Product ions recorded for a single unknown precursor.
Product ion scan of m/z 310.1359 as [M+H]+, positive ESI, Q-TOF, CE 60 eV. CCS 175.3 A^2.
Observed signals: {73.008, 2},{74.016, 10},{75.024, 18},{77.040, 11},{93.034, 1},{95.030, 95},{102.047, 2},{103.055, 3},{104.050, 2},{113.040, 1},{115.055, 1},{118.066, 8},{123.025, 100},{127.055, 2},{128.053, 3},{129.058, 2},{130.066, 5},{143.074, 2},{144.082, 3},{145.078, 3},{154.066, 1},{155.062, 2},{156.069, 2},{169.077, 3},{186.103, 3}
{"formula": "C18H16FN3O", "rdbe": "12", "smiles": "c1(C)c(NC(=O)c2ccccc2F)c(C)nn1-c1ccccc1", "name": "N-(3,5-dimethyl-1-phenyl-1H-pyrazol-4-yl)-2-fluorobenzamide"}
